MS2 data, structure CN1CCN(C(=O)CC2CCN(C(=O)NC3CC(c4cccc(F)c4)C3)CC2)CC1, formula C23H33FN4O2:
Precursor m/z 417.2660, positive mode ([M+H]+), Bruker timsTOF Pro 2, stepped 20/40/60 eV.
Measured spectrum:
mass        norm. int.  Ion
82.0655     0.16        C5H8N+
99.0924     0.09        C5H11N2+
101.1082    0.91        C5H13N2+
126.0924    0.21        C7H12NO+
127.0886    0.12        C6H11N2O+
226.1919    0.13        C12H24N3O+
252.1712    1.00        C13H22N3O2+
417.2675    0.96        C23H34FN4O2+
Ion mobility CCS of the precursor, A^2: 196.8
